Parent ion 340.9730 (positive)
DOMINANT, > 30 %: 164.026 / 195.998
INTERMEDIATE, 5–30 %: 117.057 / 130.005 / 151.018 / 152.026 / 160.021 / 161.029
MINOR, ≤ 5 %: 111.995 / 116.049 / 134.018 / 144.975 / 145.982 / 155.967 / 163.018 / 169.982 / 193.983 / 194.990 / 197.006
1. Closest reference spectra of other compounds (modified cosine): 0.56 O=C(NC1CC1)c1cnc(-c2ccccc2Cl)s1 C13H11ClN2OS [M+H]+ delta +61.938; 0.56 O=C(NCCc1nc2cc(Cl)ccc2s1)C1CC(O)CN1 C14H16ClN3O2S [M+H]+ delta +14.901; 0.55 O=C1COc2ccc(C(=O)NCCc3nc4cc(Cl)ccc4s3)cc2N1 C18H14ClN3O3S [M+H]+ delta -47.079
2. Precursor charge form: [M+H]+
3. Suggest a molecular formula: C14H10Cl2N2S2
4. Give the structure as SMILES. Clc1ccc(SCC#CCSc2ccc(Cl)cn2)nc1
5. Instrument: Orbitrap ID-X
6. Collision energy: NCE 60
